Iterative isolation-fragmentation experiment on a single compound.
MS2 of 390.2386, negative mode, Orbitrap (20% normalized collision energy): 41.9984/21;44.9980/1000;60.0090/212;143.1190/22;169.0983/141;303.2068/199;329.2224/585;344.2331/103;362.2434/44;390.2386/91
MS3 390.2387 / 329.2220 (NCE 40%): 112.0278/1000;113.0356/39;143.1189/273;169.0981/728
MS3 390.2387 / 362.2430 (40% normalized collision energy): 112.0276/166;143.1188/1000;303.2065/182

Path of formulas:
C21H32N3O4-, minus CH3NO2 gives C20H29N2O2-
C21H32N3O4-, minus CO gives C20H32N3O3-
1. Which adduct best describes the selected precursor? [M-H]-
2. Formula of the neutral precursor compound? C21H33N3O4
3. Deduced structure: N(C)C(=O)C(NC(=O)C(CCCc1ccccc1)C(C)N(O)C=O)C(C)(C)C
